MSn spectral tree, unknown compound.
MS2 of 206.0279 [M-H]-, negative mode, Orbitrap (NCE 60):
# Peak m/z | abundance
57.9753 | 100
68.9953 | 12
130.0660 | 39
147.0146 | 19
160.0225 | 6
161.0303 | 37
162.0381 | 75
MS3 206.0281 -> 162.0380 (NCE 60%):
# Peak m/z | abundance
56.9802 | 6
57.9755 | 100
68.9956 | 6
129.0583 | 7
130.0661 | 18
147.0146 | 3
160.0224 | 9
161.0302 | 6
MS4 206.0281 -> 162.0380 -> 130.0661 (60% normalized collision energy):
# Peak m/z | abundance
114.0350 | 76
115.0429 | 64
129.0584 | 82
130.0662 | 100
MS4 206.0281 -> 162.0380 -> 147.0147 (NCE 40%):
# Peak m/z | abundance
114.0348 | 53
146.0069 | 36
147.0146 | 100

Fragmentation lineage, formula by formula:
C10H8NO2S- -(CO2)-> C9H8NS- -(S)-> C9H8N-
C10H8NO2S- -(CO2)-> C9H8NS- -(CH3)-> C8H5NS-
Question: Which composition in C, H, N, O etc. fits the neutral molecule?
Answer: C10H9NO2S
Question: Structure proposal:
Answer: O=C(O)c1cc2c(C)cc(C)nc2s1
Question: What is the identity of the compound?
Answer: 4,6-dimethylthieno[2,3-b]pyridine-2-carboxylic acid
